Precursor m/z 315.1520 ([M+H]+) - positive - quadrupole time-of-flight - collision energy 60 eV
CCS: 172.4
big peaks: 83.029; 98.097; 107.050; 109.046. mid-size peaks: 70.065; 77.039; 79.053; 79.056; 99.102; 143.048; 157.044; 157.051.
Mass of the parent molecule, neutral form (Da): 314.1442
Ion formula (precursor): C15H21F2N2O3+
Main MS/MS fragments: 98.097 C6H12N+, 79.053 C6H7+, 70.065 C4H8N+
Any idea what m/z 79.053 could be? C6H7+
Loss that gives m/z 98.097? C9H9F2NO3
Motif-indicating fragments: 77.039 = phenyl
Molecular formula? C15H20F2N2O3
Double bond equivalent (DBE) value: 6
What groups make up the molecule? urea, benzene ring, morpholine
Can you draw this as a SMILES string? CC1CN(C(=O)NCc2cccc(OC(F)F)c2)CC(C)O1
